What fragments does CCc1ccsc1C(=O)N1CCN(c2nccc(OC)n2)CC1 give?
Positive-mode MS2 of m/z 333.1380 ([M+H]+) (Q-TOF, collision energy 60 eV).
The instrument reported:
strong (>30%): 97.011 [C5H5S+] 111.027 [C6H7S+] 139.022 [C7H7OS+]
medium (5-30%): 77.039 78.047 96.003 [C5H4S+] 106.042 121.011 [C7H5S+] 123.999
weak (<5%): 67.055 79.054 85.011 [C4H5S+] 95.050 105.034 109.011 [C6H5S+]
CCS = 173.1
